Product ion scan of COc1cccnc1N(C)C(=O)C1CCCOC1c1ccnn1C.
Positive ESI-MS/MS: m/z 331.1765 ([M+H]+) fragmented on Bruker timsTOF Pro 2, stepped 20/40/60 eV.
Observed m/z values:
Mass | int
78.0341 | 32
94.0653 | 7
95.0609 | 16
108.0448 | 7
119.0614 | 8
121.0765 | 26
124.0634 | 20
132.0690 | 7
139.0870 | 100
147.0920 | 17
150.0427 | 7
165.0663 | 34
175.0869 | 16
193.0978 | 76
231.1240 | 8
331.1772 | 40
Ion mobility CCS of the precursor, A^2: 175.1
